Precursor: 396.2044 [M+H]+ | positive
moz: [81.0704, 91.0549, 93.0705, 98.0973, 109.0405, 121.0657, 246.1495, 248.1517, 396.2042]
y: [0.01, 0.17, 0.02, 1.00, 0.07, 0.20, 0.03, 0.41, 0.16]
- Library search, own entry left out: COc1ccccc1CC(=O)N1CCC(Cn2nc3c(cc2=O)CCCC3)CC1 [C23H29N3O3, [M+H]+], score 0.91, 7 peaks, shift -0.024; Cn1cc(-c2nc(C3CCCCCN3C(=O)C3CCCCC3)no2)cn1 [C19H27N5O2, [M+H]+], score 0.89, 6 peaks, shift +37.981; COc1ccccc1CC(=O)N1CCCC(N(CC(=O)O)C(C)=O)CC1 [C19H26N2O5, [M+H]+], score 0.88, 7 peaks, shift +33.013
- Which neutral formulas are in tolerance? C21H25N5O3 (+3.5 ppm), C21H33NO2S2 (+4.7 ppm), C18H35ClNO4P (-5.3 ppm); 62 CHNOPSFCl formulas within 10 ppm
- Candidate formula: C21H25N5O3
- Peaks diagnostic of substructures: 91.0549 = benzyl/tropylium
- Compound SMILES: COc1ccccc1CC(=O)N1CCCCCC1c1noc(-c2cnn(C)c2)n1
- Instrument: Bruker timsTOF Pro 2
- Collision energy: 20/40/60 eV combined
- Collision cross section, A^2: 198.0
